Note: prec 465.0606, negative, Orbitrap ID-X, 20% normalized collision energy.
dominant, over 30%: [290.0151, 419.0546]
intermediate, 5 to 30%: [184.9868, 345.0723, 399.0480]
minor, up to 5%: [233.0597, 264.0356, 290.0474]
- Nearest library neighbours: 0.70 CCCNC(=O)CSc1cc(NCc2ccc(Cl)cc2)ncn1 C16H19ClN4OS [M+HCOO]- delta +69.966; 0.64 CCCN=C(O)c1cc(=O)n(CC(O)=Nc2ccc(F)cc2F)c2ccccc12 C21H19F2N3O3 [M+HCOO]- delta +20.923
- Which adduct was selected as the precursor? [M+HCOO]-
- Formula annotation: C19H15ClF2N4OS
- Give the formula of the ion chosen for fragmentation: C20H16ClF2N4O3S-
- Molecular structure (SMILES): O=C(CSc1cc(NCc2ccc(Cl)cc2)ncn1)Nc1cc(F)ccc1F
